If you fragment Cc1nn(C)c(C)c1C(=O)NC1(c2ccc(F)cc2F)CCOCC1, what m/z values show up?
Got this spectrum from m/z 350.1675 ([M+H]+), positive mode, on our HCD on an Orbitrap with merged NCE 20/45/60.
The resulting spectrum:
# over 30%
111.0917	137.0710	154.0975	350.1670
# 5 to 30%
70.0651	127.0354	153.0511	167.0669	197.0772
# up to 5%
56.0495	68.0495	139.0355	141.0511
